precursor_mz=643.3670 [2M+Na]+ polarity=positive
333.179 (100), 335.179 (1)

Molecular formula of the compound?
C16H26N2O4
For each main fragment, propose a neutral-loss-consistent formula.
333.179 C16H26N2NaO4+
Which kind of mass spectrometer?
Bruker timsTOF Pro 2
Collision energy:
20/40/60 eV combined
CCS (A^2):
250.7
